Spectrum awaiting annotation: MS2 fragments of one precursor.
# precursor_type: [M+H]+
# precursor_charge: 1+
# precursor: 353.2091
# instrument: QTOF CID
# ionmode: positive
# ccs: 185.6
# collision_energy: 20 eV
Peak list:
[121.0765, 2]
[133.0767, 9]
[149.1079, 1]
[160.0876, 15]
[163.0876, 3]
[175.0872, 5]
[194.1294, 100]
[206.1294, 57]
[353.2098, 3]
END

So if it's [M+H]+, the molecule itself is 353.2091 - 1.0073 = 352.2018 Da.
Entry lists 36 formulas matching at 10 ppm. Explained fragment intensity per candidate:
C16H25FN6O2 -1.4 ppm, 100%
C19H24N6O +1.9 ppm, 100%
C17H29N4O2P -2.8 ppm, 100%
C18H28N2O5 +5.7 ppm, 100%
C19H24N6O and C18H28N2O5 explain the fragments about equally well. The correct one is C19H24N6O (+1.9 ppm, RDBE 11).
Sub-formulas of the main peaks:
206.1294 C11H16N3O+, loss of C8H9N3
194.1294 C10H16N3O+, loss of C9H9N3
175.0872 C10H11N2O+, loss of C9H14N4
163.0876 C9H11N2O+, loss of C10H14N4
160.0876 C9H10N3+, loss of C10H15N3O
133.0767 C8H9N2+, loss of C11H16N4O
Interpreted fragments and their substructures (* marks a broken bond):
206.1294 *CC1CCC(=O)N(C)C1c1cnn(C)c1
194.1294 *C1CCC(=O)N(C)C1c1cnn(C)c1
160.0876 *CNc1nc(C)cc(C)c1C#N
133.0767 *c1nc(C)cc(C)c1C#N
Confirmed: Cc1cc(C)c(C#N)c(NCC2CCC(=O)N(C)C2c2cnn(C)c2)n1 (C19H24N6O).
